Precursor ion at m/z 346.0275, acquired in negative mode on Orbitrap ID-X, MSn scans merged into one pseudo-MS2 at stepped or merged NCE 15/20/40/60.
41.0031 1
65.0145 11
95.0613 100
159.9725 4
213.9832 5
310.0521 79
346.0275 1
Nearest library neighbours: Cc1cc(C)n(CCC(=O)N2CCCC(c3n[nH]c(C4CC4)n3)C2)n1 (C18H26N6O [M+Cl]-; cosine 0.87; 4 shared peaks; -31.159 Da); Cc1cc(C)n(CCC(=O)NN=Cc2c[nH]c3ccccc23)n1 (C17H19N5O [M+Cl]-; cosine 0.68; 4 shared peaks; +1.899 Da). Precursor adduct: [M+Cl]-. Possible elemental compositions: C11H15ClFNO6 (+2.9 ppm), C10H15FNO7P (+3.5 ppm), C14H15Cl2N3O (-3.6 ppm), C8H12F2N5O4P (-4.5 ppm); 36 CHNOPSFCl formulas within 5 ppm. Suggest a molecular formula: C14H15Cl2N3O. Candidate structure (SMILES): Cc1cc(C)n(CCC(=O)Nc2cc(Cl)cc(Cl)c2)n1. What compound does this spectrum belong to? N-(3,5-dichlorophenyl)-3-(3,5-dimethyl-1H-pyrazol-1-yl)propanamide.
